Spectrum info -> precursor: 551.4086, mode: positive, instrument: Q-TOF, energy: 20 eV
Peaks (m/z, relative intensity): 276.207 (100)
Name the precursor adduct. [2M+H]+. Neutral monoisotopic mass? 275.1998. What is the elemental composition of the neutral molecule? C16H25N3O.
